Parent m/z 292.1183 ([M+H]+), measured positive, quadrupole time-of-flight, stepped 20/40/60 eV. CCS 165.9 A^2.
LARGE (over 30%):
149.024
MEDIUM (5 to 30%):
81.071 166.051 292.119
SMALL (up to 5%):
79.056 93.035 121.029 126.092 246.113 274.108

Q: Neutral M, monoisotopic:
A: 291.1107
Q: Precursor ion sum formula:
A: C15H18NO5+
Q: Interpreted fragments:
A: 166.051 C8H8NO3+; 149.024 C8H5O3+; 121.029 C7H5O2+; 81.071 C6H9+
Q: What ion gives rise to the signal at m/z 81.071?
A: C6H9+
Q: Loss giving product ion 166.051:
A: C7H10O2
Q: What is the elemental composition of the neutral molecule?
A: C15H17NO5
Q: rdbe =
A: 8
Q: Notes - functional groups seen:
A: carboxylic acid, amide, benzene ring
Q: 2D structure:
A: C1CC(NC(=O)c2cccc3c2OCO3)CCC1C(=O)O
